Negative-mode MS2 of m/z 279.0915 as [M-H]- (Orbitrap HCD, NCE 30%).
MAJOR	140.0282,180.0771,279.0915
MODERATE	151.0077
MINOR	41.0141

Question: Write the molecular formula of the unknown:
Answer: C12H16N4O2S
Question: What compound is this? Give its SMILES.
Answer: O=C(Nc1nc(C2CC2)ns1)N1CCC2(O)CC2C1
